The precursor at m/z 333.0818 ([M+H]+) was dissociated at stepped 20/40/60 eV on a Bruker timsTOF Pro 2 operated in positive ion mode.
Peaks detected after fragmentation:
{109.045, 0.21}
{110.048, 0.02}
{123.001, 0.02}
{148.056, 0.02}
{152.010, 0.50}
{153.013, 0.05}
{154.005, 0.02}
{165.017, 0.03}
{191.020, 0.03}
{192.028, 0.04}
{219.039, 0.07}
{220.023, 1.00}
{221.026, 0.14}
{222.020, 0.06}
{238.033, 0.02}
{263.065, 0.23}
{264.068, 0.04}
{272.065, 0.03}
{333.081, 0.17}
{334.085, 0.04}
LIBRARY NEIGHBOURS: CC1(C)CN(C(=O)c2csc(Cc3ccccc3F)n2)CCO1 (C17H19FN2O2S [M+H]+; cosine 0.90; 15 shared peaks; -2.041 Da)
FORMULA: C15H13FN4O2S
PRECURSOR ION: C15H14FN4O2S+
FRAGMENTS: 263.065 C13H12FN2OS+, 222.020 C8H6N4O2S+, 220.023 C11H7FNOS+, 219.039 C11H8FN2S+, 192.028 C10H7FNS+, 191.020 C10H6FNS+, 109.045 C7H6F+
RDBE: 11
GROUPS: amide, benzene ring, thiazole, aryl fluoride
NAME: 2-[(3-fluorophenyl)methyl]-N-[1-(1,2,4-oxadiazol-3-yl)ethyl]-1,3-thiazole-4-carboxamide
SMILES: CC(NC(=O)c1csc(Cc2cccc(F)c2)n1)c1ncon1
